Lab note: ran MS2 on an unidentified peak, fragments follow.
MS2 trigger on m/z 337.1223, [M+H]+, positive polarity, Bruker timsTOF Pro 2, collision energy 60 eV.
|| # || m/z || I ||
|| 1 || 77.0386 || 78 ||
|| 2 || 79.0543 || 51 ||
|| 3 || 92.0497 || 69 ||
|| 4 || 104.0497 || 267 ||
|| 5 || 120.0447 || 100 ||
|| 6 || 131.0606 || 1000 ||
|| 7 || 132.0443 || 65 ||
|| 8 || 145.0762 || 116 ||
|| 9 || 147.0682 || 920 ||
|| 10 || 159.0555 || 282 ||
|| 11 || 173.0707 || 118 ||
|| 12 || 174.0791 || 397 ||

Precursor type [M+H]+; M(neutral) = 337.1223 - 1.0073 = 336.1150 Da.
Elemental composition C16H20N2O4S (+1.9 ppm, RDBE 8), picked from 78 formulas within 10 ppm.
Sub-formulas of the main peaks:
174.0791 C10H10N2O+, loss of C6H11O3S
173.0707 C10H9N2O+, loss of C6H12O3S
159.0555 C9H7N2O+, loss of C7H14O3S
145.0762 C9H9N2+, loss of C7H12O4S
131.0606 C8H7N2+, loss of C8H14O4S
Pieces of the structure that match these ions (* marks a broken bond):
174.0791 *Nc1cccc(-c2ncc(C)o2)c1
173.0707 *Nc1cccc(-c2ncc(C)o2)c1
159.0555 *Nc1cccc(-c2ncc(*)o2)c1
Our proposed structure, Cc1cnc(-c2cccc(NS(=O)(=O)CC3CCCCO3)c2)o1, matches the formula C16H20N2O4S.
